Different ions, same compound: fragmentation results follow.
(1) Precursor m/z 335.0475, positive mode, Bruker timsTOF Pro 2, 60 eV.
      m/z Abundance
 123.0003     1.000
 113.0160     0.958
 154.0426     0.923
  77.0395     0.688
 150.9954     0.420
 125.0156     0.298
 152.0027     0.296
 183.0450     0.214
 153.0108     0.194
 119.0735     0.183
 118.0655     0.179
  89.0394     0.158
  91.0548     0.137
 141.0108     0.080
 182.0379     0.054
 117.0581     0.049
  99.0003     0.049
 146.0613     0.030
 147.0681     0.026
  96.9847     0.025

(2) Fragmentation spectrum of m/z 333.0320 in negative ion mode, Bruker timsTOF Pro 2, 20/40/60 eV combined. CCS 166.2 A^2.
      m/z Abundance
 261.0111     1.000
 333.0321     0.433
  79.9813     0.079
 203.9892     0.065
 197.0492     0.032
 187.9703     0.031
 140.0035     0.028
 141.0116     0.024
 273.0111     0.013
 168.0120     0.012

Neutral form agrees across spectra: 334.0402 from 335.0475 as [M+H]+, 334.0393 from 333.0320 as [M-H]-.
1. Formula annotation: C12H15ClN2O5S
2. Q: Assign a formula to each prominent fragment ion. from the [M+H]+ precursor, 154.0426 C8H9ClN+; 152.0027 C3H6NO4S+; 125.0156 C7H6Cl+; 123.0003 C7H4Cl+; 77.0395 C6H5+
3. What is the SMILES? CNC(=O)c1cc(Cl)c(C)c(S(=O)(=O)NCCC(=O)O)c1
